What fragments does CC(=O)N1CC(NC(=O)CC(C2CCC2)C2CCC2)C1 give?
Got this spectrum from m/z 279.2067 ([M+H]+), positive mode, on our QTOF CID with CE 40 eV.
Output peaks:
m/z	Rel. Int.
67.0549	17
74.0606	23
79.0546	35
81.0702	100
93.0704	8
95.0857	11
115.0869	10
116.0710	40
Collision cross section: 168.8
